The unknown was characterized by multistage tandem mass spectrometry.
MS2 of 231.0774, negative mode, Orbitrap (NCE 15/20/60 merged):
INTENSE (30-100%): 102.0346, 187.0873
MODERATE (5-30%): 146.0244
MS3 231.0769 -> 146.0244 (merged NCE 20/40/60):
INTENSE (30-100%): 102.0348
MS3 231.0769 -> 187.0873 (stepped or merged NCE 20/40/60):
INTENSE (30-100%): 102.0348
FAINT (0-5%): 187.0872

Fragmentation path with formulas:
C12H11N2O3- -(CO2)-> C11H11N2O-
1. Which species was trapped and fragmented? [M-H]-
2. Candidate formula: C12H12N2O3
3. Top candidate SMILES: CC(C)n1nc(C(=O)O)c2ccccc2c1=O
